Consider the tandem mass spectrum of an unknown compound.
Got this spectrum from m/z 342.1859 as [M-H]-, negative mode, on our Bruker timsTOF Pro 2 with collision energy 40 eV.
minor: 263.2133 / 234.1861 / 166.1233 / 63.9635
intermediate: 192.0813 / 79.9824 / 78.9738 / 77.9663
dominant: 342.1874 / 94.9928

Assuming [M-H]-, subtracting the adduct gives 342.1859 + 1.0073 = 343.1932 Da for the neutral.
Accurate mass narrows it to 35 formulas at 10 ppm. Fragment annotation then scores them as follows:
C16H29N3O3S +0.6 ppm, 100%
C13H30FN3O4S -2.7 ppm, 98%
C10H30N7O2PS +3.6 ppm, 91%
C9H26FN9O2S +5.1 ppm, 100%
Tied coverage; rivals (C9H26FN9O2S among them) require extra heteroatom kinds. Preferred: C16H29N3O3S, +0.6 ppm, RDBE 4.
Major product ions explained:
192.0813 C6H14N3O2S-, loss of C10H14O
94.9928 H3N2O2S-, loss of C16H25NO
79.9824 H2NO2S-, loss of C16H26N2O
78.9738 HNO2S-, loss of C16H27N2O
77.9663 NO2S-, loss of C16H28N2O
Assign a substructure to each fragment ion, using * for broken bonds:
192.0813 *N1CCCC(CNS(N)(=O)=O)C1
94.9928 *NS(N)(=O)=O
79.9824 *S(N)(=O)=O
78.9738 *S(N)(=O)=O
Final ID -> NS(=O)(=O)NCC1CCCN(C(=O)C2CC2C2CCCCC2)C1 | C16H29N3O3S
